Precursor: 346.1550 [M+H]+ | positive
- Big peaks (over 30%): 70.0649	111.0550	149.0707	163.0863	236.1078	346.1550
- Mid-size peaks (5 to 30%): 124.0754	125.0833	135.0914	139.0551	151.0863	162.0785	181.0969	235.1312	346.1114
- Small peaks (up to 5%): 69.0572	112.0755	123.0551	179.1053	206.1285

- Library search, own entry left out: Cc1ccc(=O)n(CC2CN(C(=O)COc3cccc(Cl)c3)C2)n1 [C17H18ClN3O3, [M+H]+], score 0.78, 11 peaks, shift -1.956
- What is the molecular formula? C18H20FN3O3
- Propose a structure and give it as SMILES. Cc1ccc(=O)n(CC2CN(C(=O)C(C)Oc3ccccc3F)C2)n1
- Instrument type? Orbitrap ID-X
- Energy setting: NCE 30%
